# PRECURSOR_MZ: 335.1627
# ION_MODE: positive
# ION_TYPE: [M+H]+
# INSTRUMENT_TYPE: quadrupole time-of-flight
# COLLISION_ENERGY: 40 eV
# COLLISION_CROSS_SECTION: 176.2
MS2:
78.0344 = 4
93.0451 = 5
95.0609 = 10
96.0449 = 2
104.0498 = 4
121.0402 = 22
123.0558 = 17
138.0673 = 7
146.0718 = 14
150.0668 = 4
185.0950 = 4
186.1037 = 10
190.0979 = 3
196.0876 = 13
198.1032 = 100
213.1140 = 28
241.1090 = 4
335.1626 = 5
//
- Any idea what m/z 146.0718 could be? C8H8N3+
- Which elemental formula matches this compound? C18H18N6O
- What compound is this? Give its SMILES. Cc1nnccc1C(=O)N1CCCC1c1nc(-c2ccccc2)n[nH]1
